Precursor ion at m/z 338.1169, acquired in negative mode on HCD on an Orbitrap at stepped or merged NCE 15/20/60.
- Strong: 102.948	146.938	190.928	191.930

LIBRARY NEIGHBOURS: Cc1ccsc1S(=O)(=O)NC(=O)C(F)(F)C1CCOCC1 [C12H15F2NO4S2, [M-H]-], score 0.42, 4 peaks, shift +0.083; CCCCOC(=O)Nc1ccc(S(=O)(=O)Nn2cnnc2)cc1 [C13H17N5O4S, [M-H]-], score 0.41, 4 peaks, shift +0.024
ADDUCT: [M+Cl]-
FORMULA: C17H21NO4
